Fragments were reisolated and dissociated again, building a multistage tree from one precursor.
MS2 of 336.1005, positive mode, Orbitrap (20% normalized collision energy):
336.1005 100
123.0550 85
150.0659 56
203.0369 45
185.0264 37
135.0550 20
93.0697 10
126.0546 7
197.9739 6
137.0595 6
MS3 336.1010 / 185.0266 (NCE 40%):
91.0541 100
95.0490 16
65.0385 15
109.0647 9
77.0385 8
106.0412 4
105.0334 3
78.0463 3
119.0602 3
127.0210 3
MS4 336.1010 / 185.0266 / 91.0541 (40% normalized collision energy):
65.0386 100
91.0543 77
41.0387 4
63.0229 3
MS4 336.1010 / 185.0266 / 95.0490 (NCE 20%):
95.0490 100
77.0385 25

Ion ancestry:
C15H18N3O4S+, minus C7H9N3O gives C8H9O3S+, minus CH2O3S gives C7H7+
1. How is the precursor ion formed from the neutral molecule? [M+H]+
2. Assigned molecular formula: C15H17N3O4S
3. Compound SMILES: COc1ccc(C)cc1S(=O)(=O)N1CCc2nc[nH]c(=O)c2C1
